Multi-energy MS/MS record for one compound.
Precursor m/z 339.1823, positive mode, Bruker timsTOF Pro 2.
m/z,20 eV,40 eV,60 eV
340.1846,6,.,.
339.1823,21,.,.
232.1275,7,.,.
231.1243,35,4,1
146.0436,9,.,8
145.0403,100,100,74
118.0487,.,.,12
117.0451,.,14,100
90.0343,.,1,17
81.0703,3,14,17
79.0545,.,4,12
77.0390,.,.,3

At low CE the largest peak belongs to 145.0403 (C8H5N2O+); by high CE, 117.0451 (C7H5N2+) is largest.
{"adduct": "[M+H]+", "fragments": "231.1243 C12H15N4O+; 145.0403 C8H5N2O+; 117.0451 C7H5N2+; 90.0343 C6H4N+; 81.0703 C6H9+; 79.0545 C6H7+", "formula": "C19H22N4O2", "name": "5-[4-(cyclohex-3-ene-1-carbonyl)piperazine-1-carbonyl]-1H-1,3-benzodiazole", "smiles": "O=C(c1ccc2[nH]cnc2c1)N1CCN(C(=O)C2CC=CCC2)CC1"}
